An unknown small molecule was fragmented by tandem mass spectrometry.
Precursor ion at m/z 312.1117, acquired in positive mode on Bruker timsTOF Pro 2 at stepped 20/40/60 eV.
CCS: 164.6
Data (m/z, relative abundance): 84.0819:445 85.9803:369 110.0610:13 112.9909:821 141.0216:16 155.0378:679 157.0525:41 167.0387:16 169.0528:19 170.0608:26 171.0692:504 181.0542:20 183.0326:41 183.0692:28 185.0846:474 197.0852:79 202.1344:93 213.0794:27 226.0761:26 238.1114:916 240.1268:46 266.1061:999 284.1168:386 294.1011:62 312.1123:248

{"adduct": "[M+H]+", "neutral_mass": "311.1037", "fragments": "266.1061 C13H17ClN3O+; 238.1114 C12H17ClN3+; 155.0378 C7H8ClN2+; 112.9909 C4H2ClN2+; 84.0819 C5H10N+", "formula": "C14H18ClN3O3", "rdbe": "7", "smiles": "CC(C)c1ncc(Cl)c(C(=O)N(C2CC2)C(C)C(=O)O)n1"}
